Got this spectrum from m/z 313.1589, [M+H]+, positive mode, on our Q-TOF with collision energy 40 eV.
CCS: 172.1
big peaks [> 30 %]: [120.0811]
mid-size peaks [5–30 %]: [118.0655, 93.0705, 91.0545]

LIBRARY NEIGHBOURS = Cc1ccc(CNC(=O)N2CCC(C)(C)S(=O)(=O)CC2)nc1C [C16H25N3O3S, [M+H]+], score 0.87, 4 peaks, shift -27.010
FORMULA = C15H24N2O3S
FRAGMENTS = 120.0811 C8H10N+; 118.0655 C8H8N+; 93.0705 C7H9+; 91.0545 C7H7+
GROUPS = amide; sulfonamide; benzene ring
SMILES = CC(C)NS(=O)(=O)Cc1ccccc1CNC(=O)C(C)C
